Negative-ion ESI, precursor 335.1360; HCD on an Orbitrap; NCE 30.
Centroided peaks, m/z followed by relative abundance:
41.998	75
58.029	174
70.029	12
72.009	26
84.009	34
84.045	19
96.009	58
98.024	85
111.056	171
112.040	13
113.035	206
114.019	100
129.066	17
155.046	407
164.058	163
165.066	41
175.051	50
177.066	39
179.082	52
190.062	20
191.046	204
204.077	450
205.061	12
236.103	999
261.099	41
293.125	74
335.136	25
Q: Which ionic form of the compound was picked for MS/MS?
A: [M-H]-
Q: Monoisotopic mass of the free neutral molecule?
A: 336.1434
Q: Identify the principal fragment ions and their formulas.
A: 236.103 C11H14N3O3-; 204.077 C10H10N3O2-; 191.046 C9H7N2O3-; 155.046 C6H7N2O3-; 113.035 C4H5N2O2-
Q: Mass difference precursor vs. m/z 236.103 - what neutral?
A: C4H5NO2
Q: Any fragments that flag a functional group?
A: 41.998 = cyanate
Q: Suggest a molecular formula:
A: C15H20N4O5
Q: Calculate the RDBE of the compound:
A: 8
Q: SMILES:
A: CNC(=O)c1ccc(OC)c(NC(=O)CNC(=O)CNC(C)=O)c1
